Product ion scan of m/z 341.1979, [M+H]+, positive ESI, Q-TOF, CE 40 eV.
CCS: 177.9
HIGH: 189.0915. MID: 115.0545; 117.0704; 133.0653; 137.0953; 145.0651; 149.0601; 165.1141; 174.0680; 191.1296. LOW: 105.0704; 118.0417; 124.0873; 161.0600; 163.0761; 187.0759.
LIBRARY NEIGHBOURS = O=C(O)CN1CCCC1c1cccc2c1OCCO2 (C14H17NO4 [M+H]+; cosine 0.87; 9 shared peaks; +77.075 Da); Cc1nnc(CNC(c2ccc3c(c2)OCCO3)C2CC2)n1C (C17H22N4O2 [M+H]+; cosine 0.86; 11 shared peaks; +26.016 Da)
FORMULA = C19H24N4O2
SMILES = CN(C)c1nccc(CN2CCCC2c2cccc3c2OCCO3)n1
